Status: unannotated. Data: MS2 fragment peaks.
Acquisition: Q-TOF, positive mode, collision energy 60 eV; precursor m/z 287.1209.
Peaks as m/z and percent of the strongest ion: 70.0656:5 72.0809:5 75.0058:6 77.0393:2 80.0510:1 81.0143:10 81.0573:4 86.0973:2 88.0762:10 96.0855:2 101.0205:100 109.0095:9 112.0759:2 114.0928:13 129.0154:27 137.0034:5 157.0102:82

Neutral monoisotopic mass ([M+H]+): 287.1209 - 1.0073 = 286.1136 Da
Of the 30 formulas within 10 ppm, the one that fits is C13H16F2N2O3 (+2.5 ppm, RDBE 6).
Assign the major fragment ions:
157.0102 C7H3F2O2+, loss of C6H14N2O
137.0034 C7H2FO2+, loss of C6H15FN2O
129.0154 C6H3F2O+, loss of C7H14N2O2
101.0205 C5H3F2+, loss of C8H14N2O3
88.0762 C4H10NO+, loss of C9H7F2NO2
72.0809 C4H10N+, loss of C9H7F2NO3
70.0656 C4H8N+, loss of C9H9F2NO3
Structure: N1CCOC(CNC(=O)c2c(F)ccc(F)c2OC)C1 (C13H16F2N2O3).
